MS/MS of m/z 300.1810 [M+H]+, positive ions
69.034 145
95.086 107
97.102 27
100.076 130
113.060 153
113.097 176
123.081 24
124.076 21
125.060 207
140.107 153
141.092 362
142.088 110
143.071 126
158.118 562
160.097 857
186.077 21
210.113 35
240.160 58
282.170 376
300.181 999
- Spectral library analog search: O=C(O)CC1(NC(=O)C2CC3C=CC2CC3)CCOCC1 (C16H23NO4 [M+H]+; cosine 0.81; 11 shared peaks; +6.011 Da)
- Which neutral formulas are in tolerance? C15H25NO5 (+1.5 ppm), C10H26ClN5O3 (+4.4 ppm), C9H26N5O4P (+5.0 ppm), C16H26FNOS (+6.0 ppm), C13H22FN5O2 (-6.8 ppm); 17 CHNOPSFCl formulas within 10 ppm
- State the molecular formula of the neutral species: C15H25NO5
- Annotate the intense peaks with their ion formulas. 282.170 C15H24NO4+; 160.097 C7H14NO3+; 158.118 C8H16NO2+; 141.092 C8H13O2+; 140.107 C8H14NO+; 125.060 C7H9O2+; 113.097 C7H13O+; 113.060 C6H9O2+
- Structural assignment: CC(C)C1OCCC1C(=O)NC1(CC(=O)O)CCOCC1
- Compound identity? 2-{4-[2-(propan-2-yl)oxolane-3-amido]oxan-4-yl}acetic acid
- Which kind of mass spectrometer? Bruker timsTOF Pro 2
- Which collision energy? 20 eV
- Collision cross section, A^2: 169.3
